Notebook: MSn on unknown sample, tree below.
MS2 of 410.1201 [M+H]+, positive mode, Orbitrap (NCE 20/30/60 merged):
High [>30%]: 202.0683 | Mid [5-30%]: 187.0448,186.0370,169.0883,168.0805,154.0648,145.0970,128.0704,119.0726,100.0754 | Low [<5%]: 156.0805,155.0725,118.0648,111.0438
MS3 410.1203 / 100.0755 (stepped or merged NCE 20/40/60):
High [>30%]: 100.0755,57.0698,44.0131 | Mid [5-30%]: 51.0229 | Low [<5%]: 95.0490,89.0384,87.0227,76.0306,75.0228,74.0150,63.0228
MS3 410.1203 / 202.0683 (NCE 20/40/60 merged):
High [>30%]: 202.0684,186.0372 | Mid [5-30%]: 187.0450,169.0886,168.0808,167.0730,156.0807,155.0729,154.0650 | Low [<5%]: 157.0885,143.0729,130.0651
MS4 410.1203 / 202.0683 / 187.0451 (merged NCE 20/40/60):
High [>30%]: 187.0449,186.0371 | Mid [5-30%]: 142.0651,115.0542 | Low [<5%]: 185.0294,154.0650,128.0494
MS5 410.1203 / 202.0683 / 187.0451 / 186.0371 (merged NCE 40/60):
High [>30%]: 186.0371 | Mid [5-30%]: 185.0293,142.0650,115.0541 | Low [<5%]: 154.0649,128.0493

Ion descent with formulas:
C18H24N3O4S2+, minus C13H14N2O3S2 gives C5H10NO+
FORMULA	C18H23N3O4S2
SMILES	CC(NC(=O)CCCCC(N)=O)c1ccccc1NS(=O)(=O)c1cccs1
